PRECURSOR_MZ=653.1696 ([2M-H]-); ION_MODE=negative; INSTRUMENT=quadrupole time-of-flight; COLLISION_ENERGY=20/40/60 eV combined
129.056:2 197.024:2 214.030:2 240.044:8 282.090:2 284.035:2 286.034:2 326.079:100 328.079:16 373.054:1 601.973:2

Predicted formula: C15H18ClNO5. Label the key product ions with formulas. 326.079 C15H17ClNO5-. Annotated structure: CC(C)Oc1ccc(Cl)cc1C(=O)N1CCOC(C(=O)O)C1.
